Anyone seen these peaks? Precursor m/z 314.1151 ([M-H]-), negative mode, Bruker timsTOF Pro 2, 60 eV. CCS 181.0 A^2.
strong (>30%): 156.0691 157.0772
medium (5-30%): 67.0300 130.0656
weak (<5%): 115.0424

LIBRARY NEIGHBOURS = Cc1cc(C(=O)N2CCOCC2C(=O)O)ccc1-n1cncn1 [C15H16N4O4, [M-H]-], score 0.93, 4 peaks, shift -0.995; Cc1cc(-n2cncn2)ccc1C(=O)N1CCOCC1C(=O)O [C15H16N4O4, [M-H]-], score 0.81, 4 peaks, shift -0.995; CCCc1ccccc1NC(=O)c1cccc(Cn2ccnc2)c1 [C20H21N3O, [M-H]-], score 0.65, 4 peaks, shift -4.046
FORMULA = C16H17N3O4
GROUPS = carboxylic acid, amide, benzene ring, morpholine, pyrazole
SMILES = Cc1cc(C(=O)N2CCOCC2C(=O)O)ccc1-n1cccn1
